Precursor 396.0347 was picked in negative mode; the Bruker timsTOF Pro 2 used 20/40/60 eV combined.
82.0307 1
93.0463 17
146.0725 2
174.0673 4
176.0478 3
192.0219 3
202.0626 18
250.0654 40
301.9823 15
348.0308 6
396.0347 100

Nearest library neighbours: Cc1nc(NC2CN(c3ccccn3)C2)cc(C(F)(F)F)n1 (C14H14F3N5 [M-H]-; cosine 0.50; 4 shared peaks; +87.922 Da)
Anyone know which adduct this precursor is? [M-H]-
What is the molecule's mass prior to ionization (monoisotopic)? 397.0419
Formulas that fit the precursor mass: C17H17Cl2N3O2S (+0.3 ppm), C10H19ClF2N3O5PS (-5.0 ppm), C11H15ClF3NO9 (+8.1 ppm); 206 CHNOPSFCl formulas within 10 ppm
What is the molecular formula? C17H17Cl2N3O2S
Fragment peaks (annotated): 250.0654 C11H12N3O2S-; 202.0626 C10H8N3O2-; 93.0463 C5H5N2-
SMILES: c1cc(Cl)cc(Cl)c1C(=O)NC(CCSC)C(=O)Nc1cccnc1
